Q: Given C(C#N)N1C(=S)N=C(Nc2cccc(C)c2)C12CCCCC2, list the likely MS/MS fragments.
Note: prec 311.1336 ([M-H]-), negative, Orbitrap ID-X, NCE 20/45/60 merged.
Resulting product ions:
{"mz_array": [311.134,284.122,57.975],
 "intensity_array": [1.00,0.14,0.07]}
